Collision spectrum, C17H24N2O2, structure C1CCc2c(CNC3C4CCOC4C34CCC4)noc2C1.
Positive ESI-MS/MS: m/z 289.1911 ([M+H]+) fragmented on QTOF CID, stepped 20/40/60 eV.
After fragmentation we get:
289.192:100 137.097:55 153.103:38 79.055:31 91.055:28 81.071:17 77.040:16 109.065:13 93.070:9 67.055:8 107.086:8 95.086:8 109.102:6 219.150:5 119.086:4 95.050:4 81.034:3 136.076:3
